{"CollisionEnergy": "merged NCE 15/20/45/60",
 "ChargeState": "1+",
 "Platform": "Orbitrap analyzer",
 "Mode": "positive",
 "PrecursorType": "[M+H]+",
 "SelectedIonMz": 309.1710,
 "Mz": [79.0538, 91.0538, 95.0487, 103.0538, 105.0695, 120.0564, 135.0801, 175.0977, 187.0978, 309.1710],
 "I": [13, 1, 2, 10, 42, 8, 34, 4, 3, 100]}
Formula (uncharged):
C18H20N4O
What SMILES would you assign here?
COc1cccc(CCNc2nccn3nc(C4CC4)cc23)c1
Known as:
2-cyclopropyl-N-[2-(3-methoxyphenyl)ethyl]pyrazolo[1,5-a]pyrazin-4-amine
